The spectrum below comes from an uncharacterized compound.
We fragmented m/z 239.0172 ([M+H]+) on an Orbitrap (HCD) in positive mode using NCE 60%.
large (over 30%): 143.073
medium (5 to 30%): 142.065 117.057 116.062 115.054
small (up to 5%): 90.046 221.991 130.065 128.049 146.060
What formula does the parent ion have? C10H12BrN2+. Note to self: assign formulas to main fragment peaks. 143.073 C10H9N+; 142.065 C10H8N+; 117.057 C8H7N+; 115.054 C9H7+. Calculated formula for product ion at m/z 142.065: C10H8N+. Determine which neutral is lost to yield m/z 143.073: BrH3N. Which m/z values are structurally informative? 130.065 = indolylmethyl (quinolinium). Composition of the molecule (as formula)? C10H11BrN2. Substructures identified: primary amine; benzene ring; indole; aryl bromide. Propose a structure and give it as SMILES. c1(Br)ccc2c(CCN)c[nH]c2c1. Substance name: 2-(6-bromo-1H-indol-3-yl)ethanamine. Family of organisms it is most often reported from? Didemnidae.
